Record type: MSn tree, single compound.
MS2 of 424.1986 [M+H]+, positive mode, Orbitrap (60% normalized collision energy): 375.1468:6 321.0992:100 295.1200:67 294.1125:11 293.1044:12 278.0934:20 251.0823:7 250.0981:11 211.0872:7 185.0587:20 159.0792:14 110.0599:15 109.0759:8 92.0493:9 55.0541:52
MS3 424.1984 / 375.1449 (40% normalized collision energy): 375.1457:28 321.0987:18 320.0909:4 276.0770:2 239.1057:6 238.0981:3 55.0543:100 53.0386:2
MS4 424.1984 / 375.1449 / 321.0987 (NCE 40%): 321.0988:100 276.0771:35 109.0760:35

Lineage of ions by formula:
C22H26N5O4+, minus CH7NO gives C21H19N4O3+, minus C4H6 gives C17H13N4O3+
Formula	C22H25N5O4
Smiles	CNC(=O)Nc1cc(Oc2cncc(C)c2)c(-c2ccc(OCC(C)(C)O)nc2)cn1
